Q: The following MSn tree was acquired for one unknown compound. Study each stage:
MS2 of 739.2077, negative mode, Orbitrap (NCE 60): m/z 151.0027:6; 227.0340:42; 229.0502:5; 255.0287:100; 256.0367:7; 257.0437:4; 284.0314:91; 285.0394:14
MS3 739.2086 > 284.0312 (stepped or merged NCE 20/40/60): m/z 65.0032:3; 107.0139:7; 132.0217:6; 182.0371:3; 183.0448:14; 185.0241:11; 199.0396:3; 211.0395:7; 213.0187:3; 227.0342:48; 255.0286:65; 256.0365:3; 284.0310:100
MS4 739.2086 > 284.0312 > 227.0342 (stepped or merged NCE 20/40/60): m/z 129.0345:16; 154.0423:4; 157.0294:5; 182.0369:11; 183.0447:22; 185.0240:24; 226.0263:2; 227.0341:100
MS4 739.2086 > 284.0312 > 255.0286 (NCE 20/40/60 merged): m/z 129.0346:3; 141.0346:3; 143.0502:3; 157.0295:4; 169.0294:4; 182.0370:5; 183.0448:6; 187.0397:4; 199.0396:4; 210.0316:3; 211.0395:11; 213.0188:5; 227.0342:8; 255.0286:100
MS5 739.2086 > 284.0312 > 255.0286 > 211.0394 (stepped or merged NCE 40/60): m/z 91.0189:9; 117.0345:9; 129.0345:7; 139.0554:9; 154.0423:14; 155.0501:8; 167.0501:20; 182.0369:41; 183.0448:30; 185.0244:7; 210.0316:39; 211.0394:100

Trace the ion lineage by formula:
C33H39O19- -(C18H31O13)-> C15H8O6- -(CHO)-> C14H7O5- -(CO2)-> C13H7O3-
- Precursor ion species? [M-H]-
- Anyone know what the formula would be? C33H40O19
- Connectivity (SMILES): CC1OC(OCC2OC(Oc3c(-c4ccc(O)cc4)oc4cc(O)cc(O)c4c3=O)C(OC3OC(C)C(O)C(O)C3O)C(O)C2O)C(O)C(O)C1O
- Compound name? Clitorin
